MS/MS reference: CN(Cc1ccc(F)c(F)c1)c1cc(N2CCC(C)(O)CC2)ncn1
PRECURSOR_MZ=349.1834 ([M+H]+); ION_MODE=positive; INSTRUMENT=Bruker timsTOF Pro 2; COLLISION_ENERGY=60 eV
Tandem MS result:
# m/z (Th)	I(rel) (%)
81.045	10
95.059	3
101.020	9
107.052	6
122.072	2
127.036	100
136.087	7
137.083	4
142.048	5
149.081	4
149.085	2
151.097	3
163.098	9
165.114	2
179.042	3
189.122	4
193.110	4
203.130	4
221.140	2
263.112	3
Collision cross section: 185.9
